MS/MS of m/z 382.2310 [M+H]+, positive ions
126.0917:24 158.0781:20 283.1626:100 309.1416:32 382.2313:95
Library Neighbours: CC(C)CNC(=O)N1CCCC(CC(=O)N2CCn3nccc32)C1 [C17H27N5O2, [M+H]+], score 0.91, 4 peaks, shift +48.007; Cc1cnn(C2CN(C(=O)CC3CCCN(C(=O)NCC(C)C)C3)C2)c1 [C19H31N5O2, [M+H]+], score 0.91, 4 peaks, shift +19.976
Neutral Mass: 381.2228
Formula: C20H29F2N3O2
Precursor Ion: C20H30F2N3O2+
Smiles: C(=O)(CC1CCCN(C(=O)NCC(C)C)C1)N(C)Cc1c(F)cccc1F
Instrument: Bruker timsTOF Pro 2
Collision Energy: 20 eV
Ccs: 192.6
